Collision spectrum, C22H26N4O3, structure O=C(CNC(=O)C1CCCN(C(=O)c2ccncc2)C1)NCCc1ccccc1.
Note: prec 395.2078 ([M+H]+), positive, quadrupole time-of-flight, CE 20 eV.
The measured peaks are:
**dominant [> 30 %]** 274.119 [C14H16N3O3+], 395.208 [C22H27N4O3+], 217.098 [C12H13N2O2+]
**intermediate [5–30 %]** 246.124 [C13H16N3O2+], 122.097 [C8H12N+], 189.103 [C11H13N2O+]
**minor [≤ 5 %]** 106.029 [C6H4NO+], 105.071 [C8H9+], 179.118 [C10H15N2O+]
Collision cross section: 189.6
